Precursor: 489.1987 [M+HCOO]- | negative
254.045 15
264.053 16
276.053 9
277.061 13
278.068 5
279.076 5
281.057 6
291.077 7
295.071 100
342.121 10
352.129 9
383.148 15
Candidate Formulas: C22H28N4O6 (-0.9 ppm), C18H32F3N2O5P (+0.9 ppm), C16H29N8O5P (+1.5 ppm), C15H33N4O9P (+4.5 ppm); 77 CHNOPSFCl formulas within 5 ppm
Formula: C22H28N4O6
Precursor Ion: C23H29N4O8-
Class: Anthraquinones
Groups: ketone; phenol; alcohol; secondary amine; aniline nitrogen; benzene ring
Smiles: c1(O)ccc(O)c2c1C(=O)c1c(NCCNCCO)ccc(NCCNCCO)c1C2=O
Name: mitoxantrone
Instrument: Orbitrap ID-X
Collision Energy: NCE 60%
